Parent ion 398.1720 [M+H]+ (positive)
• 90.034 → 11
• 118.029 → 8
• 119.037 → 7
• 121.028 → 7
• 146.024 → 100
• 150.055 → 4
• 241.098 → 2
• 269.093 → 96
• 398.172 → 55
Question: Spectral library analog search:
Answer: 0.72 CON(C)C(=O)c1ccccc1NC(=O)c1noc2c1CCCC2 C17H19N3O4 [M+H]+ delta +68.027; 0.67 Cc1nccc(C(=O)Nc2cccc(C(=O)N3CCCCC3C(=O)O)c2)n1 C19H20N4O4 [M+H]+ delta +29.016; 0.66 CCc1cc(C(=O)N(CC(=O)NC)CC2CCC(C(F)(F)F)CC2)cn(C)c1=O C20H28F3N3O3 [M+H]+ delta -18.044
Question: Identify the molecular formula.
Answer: C21H23N3O5
Question: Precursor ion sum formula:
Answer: C21H24N3O5+
Question: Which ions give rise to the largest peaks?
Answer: 269.093 C15H13N2O3+, 146.024 C8H4NO2+, 90.034 C6H4N+
Question: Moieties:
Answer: carboxylic acid; amide; benzene ring; piperidine
Question: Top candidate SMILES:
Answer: O=C(Nc1ccc(C(=O)N2CCC(C(=O)O)CC2)cc1)c1noc2c1CCCC2
Question: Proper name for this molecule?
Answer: 1-[4-(4,5,6,7-tetrahydro-1,2-benzoxazole-3-amido)benzoyl]piperidine-4-carboxylic acid
Question: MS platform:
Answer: Bruker timsTOF Pro 2
Question: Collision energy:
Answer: stepped 20/40/60 eV
Question: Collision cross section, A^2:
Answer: 208.0
